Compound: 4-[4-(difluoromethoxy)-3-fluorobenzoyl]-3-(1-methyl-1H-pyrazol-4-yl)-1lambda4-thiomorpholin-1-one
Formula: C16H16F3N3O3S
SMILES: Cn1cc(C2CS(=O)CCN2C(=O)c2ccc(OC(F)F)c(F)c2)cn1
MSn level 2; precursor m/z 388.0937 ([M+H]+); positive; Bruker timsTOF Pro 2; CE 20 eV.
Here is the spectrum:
m/z = 388.0944,232.0585,280.0257,189.0165,109.0765,218.0432,182.0747
I = 999,418,384,311,146,99,21
assignment = C16H17F3N3O3S+,C10H9F3NO2+,C10H9F3NO3S+,-,C6H9N2+,-,C8H12N3S+
CCS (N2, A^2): 191.4
